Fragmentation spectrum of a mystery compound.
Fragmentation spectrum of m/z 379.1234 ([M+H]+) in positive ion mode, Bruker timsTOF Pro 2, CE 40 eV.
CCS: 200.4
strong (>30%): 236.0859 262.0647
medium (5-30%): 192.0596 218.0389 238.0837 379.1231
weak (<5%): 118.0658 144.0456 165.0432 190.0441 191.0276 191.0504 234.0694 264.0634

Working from [M+H]+: M = 379.1234 - 1.0073 = 378.1161 Da.
Exam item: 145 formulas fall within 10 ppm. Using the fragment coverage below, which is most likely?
C15H13F3N8O -0.8 ppm, 100%
C13H18N10S2 +1.0 ppm, 100%
C20H18N4O2S +2.8 ppm, 100%
Equally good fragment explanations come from C20H18N4O2S and C13H18N10S2. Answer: C20H18N4O2S, with +2.8 ppm error and RDBE 14.
What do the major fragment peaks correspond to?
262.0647 C12H12N3O2S+, loss of C8H7N
236.0859 C11H14N3OS+, loss of C9H5NO
218.0389 C10H8N3OS+, loss of C10H11NO
192.0596 C9H10N3S+, loss of C11H9NO2
144.0456 C9H6NO+, loss of C11H13N3OS
Record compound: N-[2-(morpholin-4-yl)-1,3-benzothiazol-6-yl]-1H-indole-2-carboxamide [C20H18N4O2S] O=C(Nc1ccc2nc(N3CCOCC3)sc2c1)c1cc2ccccc2[nH]1
